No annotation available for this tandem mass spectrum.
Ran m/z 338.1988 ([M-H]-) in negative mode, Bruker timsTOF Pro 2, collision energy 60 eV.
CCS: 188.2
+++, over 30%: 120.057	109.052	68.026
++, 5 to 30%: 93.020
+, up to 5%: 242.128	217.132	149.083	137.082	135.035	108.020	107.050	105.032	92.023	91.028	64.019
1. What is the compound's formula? C19H25N5O
2. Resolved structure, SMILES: CC1CN(Cc2ccccc2)CC1C(=O)NC1(c2nnc[nH]2)CCC1
